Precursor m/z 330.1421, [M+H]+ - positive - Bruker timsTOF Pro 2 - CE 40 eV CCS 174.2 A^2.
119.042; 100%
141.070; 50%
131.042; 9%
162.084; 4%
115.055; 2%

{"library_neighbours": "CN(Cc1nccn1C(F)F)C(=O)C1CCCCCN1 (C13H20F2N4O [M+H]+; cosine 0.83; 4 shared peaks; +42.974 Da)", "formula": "C18H17F2N3O", "smiles": "CN(Cc1nccn1C(F)F)C(=O)Cc1ccc2ccccc2c1"}
